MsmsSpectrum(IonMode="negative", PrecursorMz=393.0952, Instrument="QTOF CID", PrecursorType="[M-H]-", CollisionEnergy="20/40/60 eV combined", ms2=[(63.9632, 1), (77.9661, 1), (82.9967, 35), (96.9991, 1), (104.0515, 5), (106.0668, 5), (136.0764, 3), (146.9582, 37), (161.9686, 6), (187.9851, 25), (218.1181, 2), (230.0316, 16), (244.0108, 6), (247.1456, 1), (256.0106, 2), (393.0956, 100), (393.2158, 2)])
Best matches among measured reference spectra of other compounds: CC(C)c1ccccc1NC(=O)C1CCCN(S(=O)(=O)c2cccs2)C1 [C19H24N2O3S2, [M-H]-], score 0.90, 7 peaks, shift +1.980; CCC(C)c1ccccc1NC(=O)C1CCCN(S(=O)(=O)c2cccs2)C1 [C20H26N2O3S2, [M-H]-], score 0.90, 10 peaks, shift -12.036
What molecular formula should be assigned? C18H22N2O4S2
Candidate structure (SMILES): c1cc(NC(=O)C2CCCN(S(=O)(=O)c3cccs3)C2)ccc1COC
Name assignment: N-[4-(methoxymethyl)phenyl]-1-(thiophene-2-sulfonyl)piperidine-3-carboxamide
